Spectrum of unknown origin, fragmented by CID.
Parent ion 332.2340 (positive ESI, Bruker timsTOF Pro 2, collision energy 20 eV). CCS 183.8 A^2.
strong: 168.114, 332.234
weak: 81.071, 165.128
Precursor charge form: [M+H]+
Mass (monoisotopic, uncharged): 331.2260
Q: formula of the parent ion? C19H30N3O2+
Note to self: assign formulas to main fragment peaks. 168.114 C8H14N3O+
The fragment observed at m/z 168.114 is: C8H14N3O+
What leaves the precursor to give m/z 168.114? C11H16O
Give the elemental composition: C19H29N3O2
Double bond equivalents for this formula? 7
List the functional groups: amide; piperidine
Structural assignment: O=C(CC(C1CCC1)C1CCC1)N1CCC(Cc2ncon2)CC1
